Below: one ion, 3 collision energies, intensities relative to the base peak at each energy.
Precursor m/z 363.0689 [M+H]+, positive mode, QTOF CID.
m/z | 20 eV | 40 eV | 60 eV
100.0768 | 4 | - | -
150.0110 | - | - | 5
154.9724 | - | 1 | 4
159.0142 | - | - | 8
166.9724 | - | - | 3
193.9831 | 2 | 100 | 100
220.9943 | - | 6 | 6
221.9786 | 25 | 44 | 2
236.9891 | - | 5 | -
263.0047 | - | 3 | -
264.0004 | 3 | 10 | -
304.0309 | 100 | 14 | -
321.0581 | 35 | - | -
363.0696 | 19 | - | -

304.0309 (C14H11ClN3OS+) is most intense at low collision energy but is overtaken by 193.9831 (C9H5ClNS+) at high collision energy.
Question: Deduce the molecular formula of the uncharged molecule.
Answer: C16H15ClN4O2S
Question: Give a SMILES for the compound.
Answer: n1oc(-c2cnc(-c3ccccc3Cl)s2)nc1C(C)(C)NC(C)=O
